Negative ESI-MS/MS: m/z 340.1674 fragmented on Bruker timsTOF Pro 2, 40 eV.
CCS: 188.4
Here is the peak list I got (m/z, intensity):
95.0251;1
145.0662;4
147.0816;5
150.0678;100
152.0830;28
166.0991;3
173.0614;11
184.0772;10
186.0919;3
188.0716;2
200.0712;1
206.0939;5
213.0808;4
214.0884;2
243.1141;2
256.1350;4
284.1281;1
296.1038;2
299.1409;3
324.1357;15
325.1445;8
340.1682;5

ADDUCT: [M-H]-
FORMULA: C19H23N3O3
SMILES: c1ccc2c(c1O)CCCC2C(=O)N1CCC(c2nc(C)no2)CC1
